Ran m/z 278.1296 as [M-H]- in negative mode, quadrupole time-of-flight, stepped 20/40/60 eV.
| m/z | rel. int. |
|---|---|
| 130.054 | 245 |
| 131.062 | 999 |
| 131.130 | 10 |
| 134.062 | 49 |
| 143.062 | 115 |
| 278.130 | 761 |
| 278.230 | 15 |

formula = C17H17N3O
smiles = Cc1cccc(C(=O)NCCc2nc3ccccc3[nH]2)c1
